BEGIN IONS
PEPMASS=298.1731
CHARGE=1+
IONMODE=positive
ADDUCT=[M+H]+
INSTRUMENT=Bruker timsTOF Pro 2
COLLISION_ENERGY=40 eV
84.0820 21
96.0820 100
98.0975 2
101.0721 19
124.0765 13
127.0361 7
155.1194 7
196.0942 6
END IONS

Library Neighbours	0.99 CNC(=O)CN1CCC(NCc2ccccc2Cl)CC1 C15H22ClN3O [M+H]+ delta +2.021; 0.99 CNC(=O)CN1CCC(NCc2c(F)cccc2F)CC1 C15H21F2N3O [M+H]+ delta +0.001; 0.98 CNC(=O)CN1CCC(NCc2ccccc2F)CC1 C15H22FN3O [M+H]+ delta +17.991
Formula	C15H21F2N3O
Groups	amide; secondary amine; tertiary amine; benzene ring; piperidine; aryl fluoride
Name	2-(4-{[(2,3-difluorophenyl)methyl]amino}piperidin-1-yl)-N-methylacetamide
Smiles	c1ccc(F)c(F)c1CNC1CCN(CC(=O)NC)CC1
